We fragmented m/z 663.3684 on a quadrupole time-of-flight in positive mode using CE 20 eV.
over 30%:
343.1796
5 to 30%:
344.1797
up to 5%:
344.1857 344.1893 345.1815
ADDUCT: [2M+Na]+
FORMULA: C18H25FN2O2
